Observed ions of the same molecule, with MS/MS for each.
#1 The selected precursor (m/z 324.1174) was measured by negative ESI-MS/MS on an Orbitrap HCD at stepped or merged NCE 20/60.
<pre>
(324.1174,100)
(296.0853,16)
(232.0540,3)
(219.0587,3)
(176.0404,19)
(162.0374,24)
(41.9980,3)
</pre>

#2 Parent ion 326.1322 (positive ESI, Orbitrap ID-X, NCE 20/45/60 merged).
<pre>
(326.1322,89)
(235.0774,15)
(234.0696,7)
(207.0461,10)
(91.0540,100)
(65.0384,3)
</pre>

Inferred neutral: 325.1247 from 324.1174 as [M-H]-; 325.1249 from 326.1322 as [M+H]+
Formula	C18H19N3OS
Fragments	from the [M-H]- precursor, 296.0853 C16H14N3OS-, 232.0540 C11H10N3OS-, 219.0587 C11H11N2OS-, 176.0404 C9H8N2S-
Smiles	Cn1c(NCc2ccccc2)nc2sc3c(c2c1=O)CCCC3
